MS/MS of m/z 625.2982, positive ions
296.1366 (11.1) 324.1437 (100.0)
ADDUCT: [2M+Na]+
FORMULA: C15H19N5O2
FRAGMENTS: 324.1437 C15H19N5NaO2+
INSTRUMENT: Bruker timsTOF Pro 2
COLLISION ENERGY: 20 eV
CCS: 249.2
